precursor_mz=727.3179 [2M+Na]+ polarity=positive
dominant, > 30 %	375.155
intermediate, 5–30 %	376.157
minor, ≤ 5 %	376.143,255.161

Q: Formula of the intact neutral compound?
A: C18H20N6O2
Q: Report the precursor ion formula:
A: C36H40N12NaO4+
Q: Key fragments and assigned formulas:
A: 375.155 C18H20N6NaO2+
Q: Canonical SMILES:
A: Cn1nc(C(=O)N2CCCC2CCc2ccccn2)c2nc[nH]c(=O)c21
Q: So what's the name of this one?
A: 1-methyl-3-[(2S)-2-[2-(pyridin-2-yl)ethyl]pyrrolidine-1-carbonyl]-1H,6H,7H-pyrazolo[4,3-d]pyrimidin-7-one
Q: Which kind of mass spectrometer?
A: Bruker timsTOF Pro 2
Q: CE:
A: 60 eV
Q: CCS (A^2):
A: 271.6
